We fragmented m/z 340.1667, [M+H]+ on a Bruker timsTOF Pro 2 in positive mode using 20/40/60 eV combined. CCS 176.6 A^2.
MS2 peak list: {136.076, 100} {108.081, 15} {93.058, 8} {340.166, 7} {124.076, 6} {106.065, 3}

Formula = C19H21N3O3
Smiles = Cc1cc(C)c(CNC(=O)C2CC(=O)N(c3ccccc3)C2)c(=O)[nH]1
